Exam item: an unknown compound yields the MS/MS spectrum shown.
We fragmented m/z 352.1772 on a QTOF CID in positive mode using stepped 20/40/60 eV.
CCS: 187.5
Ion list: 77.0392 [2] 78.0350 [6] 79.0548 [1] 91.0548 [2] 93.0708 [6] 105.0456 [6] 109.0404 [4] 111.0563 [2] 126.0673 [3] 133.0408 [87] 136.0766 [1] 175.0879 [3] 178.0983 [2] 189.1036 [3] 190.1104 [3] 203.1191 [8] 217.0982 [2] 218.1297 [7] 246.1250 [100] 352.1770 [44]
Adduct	[M+H]+
Formula	C19H21N5O2
Groups	amide; nitrile; pyrrolidine
Smiles	Cn1c(C#N)ccc1C(=O)N1CC2CCCC2(c2nnc(C3CC3)o2)C1
